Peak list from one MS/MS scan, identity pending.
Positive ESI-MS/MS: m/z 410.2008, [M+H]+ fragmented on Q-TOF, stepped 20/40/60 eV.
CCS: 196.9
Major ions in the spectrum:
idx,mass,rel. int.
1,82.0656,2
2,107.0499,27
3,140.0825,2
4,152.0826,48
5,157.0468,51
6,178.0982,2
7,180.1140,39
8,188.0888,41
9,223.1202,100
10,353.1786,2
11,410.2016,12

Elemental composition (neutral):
C19H25F2N5O3
Identify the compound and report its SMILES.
CN(Cc1ccc(OC(F)F)cc1)C(=O)NCCCn1nc2n(c1=O)CCCC2
